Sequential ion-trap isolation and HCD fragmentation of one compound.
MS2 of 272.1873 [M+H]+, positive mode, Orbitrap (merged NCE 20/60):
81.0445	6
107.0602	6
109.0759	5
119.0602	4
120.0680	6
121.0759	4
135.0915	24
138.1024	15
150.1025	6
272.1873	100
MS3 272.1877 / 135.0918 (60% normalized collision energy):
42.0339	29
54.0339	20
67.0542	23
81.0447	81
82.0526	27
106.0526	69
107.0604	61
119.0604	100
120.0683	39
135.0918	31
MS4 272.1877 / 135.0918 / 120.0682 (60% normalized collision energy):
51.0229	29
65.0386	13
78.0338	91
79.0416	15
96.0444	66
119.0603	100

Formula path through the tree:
C15H22N5+, minus C7H11N3 gives C8H11N2+, minus CH3 gives C7H8N2+
1. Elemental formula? C15H21N5
2. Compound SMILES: CCc1cc(N2CCC(c3ncc[nH]3)CC2)nc(C)n1
